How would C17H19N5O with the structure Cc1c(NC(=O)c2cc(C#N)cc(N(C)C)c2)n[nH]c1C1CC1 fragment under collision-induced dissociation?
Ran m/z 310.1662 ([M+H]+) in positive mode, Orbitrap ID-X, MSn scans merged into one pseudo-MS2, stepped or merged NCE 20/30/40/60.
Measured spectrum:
peak_mz | 42.034 | 91.054 | 95.049 | 118.065 | 130.052 | 145.076 | 163.087 | 173.071 | 248.106 | 277.132 | 292.156 | 310.167
Intensity | 72 | 78 | 64 | 89 | 90 | 156 | 84 | 88 | 90 | 179 | 1000 | 784
